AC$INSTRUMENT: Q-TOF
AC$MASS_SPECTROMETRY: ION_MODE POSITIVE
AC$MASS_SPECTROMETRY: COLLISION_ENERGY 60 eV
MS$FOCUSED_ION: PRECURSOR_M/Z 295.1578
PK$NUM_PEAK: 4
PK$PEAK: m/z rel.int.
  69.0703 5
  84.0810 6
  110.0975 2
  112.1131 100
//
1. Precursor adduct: [M+H]+
2. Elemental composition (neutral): C16H23ClN2O
3. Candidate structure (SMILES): Cc1cc(C)c(NC(=O)C(C)N2CCCCC2)c(Cl)c1
4. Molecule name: N-(2-chloro-4,6-dimethylphenyl)-2-(piperidin-1-yl)propanamide
